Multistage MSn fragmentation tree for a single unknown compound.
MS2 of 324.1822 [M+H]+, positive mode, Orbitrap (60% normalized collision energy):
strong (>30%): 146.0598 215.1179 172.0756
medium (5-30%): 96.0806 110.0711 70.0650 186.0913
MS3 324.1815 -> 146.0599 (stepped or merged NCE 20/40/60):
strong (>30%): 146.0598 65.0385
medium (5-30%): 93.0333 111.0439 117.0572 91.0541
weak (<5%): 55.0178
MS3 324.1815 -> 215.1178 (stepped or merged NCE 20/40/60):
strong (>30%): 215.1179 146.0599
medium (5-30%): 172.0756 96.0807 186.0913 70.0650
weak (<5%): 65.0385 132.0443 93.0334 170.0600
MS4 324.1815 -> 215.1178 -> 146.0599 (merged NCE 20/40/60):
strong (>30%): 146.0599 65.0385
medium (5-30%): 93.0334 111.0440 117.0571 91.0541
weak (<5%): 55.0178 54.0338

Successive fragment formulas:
C18H22N5O+ -(C9H14N4)-> C9H8NO+
C18H22N5O+ -(C5H7N3)-> C13H15N2O+ -(C4H7N)-> C9H8NO+
1. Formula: C18H21N5O
2. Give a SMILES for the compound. c1ccc2oc(C3CCCN(Cc4nnc5n4CCC5)C3)nc2c1
